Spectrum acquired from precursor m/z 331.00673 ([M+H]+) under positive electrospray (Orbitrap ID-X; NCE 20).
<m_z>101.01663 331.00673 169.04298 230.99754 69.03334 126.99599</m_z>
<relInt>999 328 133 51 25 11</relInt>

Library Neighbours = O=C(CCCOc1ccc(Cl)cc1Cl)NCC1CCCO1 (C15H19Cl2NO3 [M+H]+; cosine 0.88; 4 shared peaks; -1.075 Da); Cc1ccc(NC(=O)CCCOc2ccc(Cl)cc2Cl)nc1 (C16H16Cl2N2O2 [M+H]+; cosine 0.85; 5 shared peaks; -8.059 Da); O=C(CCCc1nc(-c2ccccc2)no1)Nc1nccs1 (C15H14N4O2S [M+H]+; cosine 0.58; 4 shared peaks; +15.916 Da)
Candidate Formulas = C11H5ClF6N2O (0.0 ppm), C14H9F3O2S2 (-0.5 ppm), C13H12Cl2N2O2S (-0.6 ppm), C8H15Cl2F2O5P (-2.3 ppm); 57 CHNOPSFCl formulas within 5 ppm
Formula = C13H12Cl2N2O2S
Fragments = 230.99754 C10H9Cl2O2+, 169.04298 C7H9N2OS+, 101.01663 C3H5N2S+
Smiles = O=C(CCCOc1ccc(Cl)cc1Cl)Nc1nccs1
